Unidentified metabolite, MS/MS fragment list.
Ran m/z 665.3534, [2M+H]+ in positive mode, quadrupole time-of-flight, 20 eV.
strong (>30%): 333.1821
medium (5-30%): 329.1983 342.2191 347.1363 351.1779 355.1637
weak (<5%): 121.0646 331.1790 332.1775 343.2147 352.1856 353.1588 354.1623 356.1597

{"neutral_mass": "332.1736", "formula": "C18H24N2O4", "rdbe": "8", "smiles": "CC(C)C(NC(=O)C1CCN(C(=O)c2ccccc2)CC1)C(=O)O"}
